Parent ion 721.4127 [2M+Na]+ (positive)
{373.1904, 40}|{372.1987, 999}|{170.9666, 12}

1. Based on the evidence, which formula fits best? C17H27N5O3
2. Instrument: Bruker timsTOF Pro 2
3. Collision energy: 20 eV
4. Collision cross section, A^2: 262.8
